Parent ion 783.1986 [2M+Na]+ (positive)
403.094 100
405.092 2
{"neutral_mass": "380.1042", "formula": "C17H20N2O6S", "precursor_ion": "C34H40N4NaO12S2+", "instrument": "Bruker timsTOF Pro 2", "collision_energy": "stepped 20/40/60 eV", "ccs": "258.8"}
